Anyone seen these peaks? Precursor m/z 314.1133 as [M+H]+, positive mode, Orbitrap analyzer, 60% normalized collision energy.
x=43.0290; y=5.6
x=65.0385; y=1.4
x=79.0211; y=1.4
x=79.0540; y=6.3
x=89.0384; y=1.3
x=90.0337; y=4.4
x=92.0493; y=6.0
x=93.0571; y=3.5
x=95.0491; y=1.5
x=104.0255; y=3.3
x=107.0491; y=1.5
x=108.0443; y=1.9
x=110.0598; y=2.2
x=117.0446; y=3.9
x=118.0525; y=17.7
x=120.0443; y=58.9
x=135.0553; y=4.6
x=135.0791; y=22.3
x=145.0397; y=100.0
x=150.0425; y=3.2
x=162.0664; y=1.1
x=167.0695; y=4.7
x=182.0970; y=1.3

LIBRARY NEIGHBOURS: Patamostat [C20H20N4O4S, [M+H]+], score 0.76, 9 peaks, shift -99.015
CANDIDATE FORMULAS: C8H16F5N3O4 (-0.2 ppm), C16H15N3O4 (-0.7 ppm), C16H21ClFNS (-2.2 ppm), C11H18F3N3O2S (-3.7 ppm), C13H16FN3O5 (-4.4 ppm); 23 CHNOPSFCl formulas within 5 ppm
FORMULA: C16H15N3O4
FRAGMENTS: 145.0397 C8H5N2O+, 135.0791 C7H9N3+, 118.0525 C7H6N2+
CLASS: Phenylpropanoids and polyketides > Depsides and depsidones
SMILES: NC(N)=Nc1ccc(C(=O)Oc2ccc(CC(=O)O)cc2)cc1
